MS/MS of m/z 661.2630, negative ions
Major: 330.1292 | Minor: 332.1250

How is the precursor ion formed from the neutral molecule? [2M-H]-. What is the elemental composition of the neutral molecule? C17H21N3O2S. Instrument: Bruker timsTOF Pro 2. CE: 20 eV. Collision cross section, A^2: 267.6.
